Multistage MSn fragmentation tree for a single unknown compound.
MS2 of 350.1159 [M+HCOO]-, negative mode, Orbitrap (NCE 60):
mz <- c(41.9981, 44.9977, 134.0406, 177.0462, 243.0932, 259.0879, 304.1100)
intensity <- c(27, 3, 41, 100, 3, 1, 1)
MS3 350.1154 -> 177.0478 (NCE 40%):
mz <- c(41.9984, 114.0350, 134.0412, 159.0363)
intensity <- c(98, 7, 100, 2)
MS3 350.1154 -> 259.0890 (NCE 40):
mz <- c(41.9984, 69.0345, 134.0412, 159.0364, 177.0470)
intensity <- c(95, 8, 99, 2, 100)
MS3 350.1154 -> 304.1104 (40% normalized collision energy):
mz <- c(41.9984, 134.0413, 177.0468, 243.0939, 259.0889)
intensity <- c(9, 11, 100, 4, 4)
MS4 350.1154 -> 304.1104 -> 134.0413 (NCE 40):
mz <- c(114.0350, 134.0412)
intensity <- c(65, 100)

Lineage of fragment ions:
C16H17FN3O5- -(C7H11NO4)-> C9H6FN2O-
C16H17FN3O5- -(C2H5NO3)-> C14H12FN2O2-
C16H17FN3O5- -(CH2O2)-> C15H15FN3O3- -(C7H10N2O3)-> C8H5FN-
Molecular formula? C15H16FN3O3. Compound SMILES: NC(=O)C1(O)CCN(C(=O)c2cc3c(F)cccc3[nH]2)CC1.
